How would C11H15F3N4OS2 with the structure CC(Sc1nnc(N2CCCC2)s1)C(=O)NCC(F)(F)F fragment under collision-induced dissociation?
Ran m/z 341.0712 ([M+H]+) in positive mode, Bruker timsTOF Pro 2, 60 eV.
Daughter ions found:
71.991:25 96.056:19 97.077:86 101.017:25 102.038:20 106.010:41 114.038:100 188.032:23
Collision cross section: 172.5
